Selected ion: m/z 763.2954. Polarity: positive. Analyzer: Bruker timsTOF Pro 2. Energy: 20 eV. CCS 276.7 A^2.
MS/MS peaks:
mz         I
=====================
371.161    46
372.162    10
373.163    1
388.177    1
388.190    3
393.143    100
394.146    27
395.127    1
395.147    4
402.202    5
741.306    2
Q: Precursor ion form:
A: [2M+Na]+
Q: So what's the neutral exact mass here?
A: 370.1529
Q: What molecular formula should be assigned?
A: C20H22N2O5
Q: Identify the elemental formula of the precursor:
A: C40H44N4NaO10+
